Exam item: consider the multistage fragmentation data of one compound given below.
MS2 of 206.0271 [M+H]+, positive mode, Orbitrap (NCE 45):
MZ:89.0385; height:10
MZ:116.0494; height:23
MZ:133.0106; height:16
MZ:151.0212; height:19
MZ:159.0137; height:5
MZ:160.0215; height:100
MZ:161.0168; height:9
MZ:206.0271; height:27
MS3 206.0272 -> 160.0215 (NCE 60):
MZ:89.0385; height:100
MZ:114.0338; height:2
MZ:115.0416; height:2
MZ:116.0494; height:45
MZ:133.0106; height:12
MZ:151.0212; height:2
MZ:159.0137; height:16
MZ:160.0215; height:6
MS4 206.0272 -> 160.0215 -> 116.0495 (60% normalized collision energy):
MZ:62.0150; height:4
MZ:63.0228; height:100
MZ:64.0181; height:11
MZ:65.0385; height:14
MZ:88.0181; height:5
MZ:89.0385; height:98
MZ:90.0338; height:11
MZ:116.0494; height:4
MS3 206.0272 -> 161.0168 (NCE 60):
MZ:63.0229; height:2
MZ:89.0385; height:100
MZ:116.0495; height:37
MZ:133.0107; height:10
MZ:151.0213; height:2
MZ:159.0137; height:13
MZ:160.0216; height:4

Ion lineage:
C10H8NO2S+ -(CH2O2)-> C9H6NS+ -(CS)-> C8H6N+
Formula	C10H7NO2S
Smiles	O=C(O)c1nc(-c2ccccc2)cs1
Name	4-PHENYLTHIAZOLE-2-CARBOXYLIC ACID
